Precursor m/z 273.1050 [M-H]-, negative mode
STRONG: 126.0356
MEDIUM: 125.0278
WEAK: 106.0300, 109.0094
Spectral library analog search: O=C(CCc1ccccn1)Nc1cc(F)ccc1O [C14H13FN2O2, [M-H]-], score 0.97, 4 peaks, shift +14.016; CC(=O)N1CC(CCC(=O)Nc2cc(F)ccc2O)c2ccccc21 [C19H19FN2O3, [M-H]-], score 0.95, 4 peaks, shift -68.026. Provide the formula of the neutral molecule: C15H15FN2O2. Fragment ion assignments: 126.0356 C6H5FNO-; 125.0278 C6H4FNO-. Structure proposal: O=C(CCCc1ccccn1)Nc1cc(F)ccc1O. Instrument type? Bruker timsTOF Pro 2. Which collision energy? 40 eV. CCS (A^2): 162.9.
